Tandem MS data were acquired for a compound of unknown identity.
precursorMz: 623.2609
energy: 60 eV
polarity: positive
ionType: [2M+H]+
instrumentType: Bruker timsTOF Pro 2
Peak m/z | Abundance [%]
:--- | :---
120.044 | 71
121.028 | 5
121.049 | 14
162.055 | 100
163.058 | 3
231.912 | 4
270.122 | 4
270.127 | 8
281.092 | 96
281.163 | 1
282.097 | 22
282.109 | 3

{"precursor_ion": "C34H35N6O6+", "formula": "C17H17N3O3", "groups": "amide; benzene ring", "smiles": "CNC(=O)c1ccc(NC(=O)c2ccc(NC(C)=O)cc2)cc1"}
